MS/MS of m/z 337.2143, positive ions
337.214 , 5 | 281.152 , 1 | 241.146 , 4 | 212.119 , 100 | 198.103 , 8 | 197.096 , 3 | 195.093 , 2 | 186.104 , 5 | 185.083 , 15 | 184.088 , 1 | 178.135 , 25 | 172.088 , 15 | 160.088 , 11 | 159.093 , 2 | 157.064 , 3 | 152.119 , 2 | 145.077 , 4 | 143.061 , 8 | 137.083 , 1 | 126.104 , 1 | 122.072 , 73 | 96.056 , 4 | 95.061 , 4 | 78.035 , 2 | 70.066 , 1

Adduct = [M+H]+
Neutral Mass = 336.2062
Formula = C19H24N6
Fragments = 212.119 C13H14N3+, 198.103 C12H12N3+, 186.104 C11H12N3+, 178.135 C10H16N3+, 172.088 C10H10N3+, 160.088 C9H10N3+, 143.061 C9H7N2+, 122.072 C6H8N3+
Rdbe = 11
Smiles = Cc1cccc2c(N3CCCC3c3nncn3CC(C)C)ncnc12
Instrument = Bruker timsTOF Pro 2
Collision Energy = 40 eV
Ccs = 181.9
